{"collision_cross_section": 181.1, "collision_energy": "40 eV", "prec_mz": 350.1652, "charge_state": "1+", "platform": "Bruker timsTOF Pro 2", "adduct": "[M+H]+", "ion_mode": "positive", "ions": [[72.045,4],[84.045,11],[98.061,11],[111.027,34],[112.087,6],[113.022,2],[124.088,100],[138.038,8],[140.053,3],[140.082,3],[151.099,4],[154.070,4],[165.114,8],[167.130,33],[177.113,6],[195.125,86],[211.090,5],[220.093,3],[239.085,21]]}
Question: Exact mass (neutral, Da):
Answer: 349.1572
Question: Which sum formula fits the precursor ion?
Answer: C16H24N5O2S+
Question: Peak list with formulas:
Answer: 195.125 C9H15N4O+, 124.088 C6H10N3+, 111.027 C6H7S+
Question: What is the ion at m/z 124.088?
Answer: C6H10N3+
Question: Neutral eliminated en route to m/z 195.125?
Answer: C7H9NOS
Question: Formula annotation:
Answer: C16H23N5O2S
Question: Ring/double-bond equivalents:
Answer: 8
Question: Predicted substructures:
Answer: amide; tertiary amine; morpholine; thiophene
Question: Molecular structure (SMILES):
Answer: n1[nH]c(C2CN(CC(=O)NCCc3ccsc3)CCO2)nc1CC
